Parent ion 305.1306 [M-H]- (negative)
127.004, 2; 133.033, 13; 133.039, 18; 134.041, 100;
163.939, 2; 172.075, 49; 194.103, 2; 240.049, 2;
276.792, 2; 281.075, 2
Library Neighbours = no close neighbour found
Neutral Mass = 306.1380
Candidate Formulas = C16H19FN2O3 (-0.3 ppm), C11H23ClN6S (-4.8 ppm), C16H19F5 (-9.2 ppm), C9H22N8S2 (-9.8 ppm); 34 CHNOPSFCl formulas within 10 ppm
Formula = C16H19FN2O3
Fragments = 134.041 C8H5FN-; 133.033 C8H4FN-
Smiles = C(=O)(c1cc2c(F)cccc2[nH]1)N1CC(OC)CC1COC
Name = 4-fluoro-2-[(2S,4R)-4-methoxy-2-(methoxymethyl)pyrrolidine-1-carbonyl]-1H-indole
Instrument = Bruker timsTOF Pro 2
Collision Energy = 40 eV
Ccs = 233.4
